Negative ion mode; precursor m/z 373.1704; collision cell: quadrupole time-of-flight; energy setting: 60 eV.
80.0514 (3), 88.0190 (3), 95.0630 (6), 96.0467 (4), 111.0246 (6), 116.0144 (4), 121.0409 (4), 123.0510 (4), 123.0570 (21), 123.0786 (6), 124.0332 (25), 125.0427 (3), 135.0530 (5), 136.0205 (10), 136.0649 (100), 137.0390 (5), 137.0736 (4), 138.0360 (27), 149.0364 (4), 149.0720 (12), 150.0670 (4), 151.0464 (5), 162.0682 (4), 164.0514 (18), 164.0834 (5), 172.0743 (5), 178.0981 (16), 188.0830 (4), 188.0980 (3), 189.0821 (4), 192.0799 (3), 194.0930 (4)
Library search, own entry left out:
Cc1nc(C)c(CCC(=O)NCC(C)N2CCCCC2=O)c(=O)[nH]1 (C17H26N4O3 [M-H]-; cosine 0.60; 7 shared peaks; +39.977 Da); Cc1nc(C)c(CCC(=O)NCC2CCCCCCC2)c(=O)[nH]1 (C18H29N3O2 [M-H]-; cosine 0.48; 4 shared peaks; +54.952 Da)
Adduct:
[M-H]-
Monoisotopic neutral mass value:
374.1754
Which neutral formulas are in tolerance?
C11H30N6O4S2 (+1.8 ppm), C13H32Cl2N6S (-2.5 ppm), C19H23FN4O3 (+6.0 ppm), C16H30N4O2S2 (-8.9 ppm); 77 CHNOPSFCl formulas within 10 ppm
What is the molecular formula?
C19H23FN4O3
Fragment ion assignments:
151.0464 C8H6FNO-; 125.0427 C7H6FO-; 121.0409 C6H5N2O-; 116.0144 C7H2NO-
Can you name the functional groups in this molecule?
amide, methoxy, tertiary amine, benzene ring, piperazine, aryl fluoride
Annotated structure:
COc1ccc(CN2CCN(C(=O)c3nc(C)c(C)[nH]c3=O)CC2)cc1F
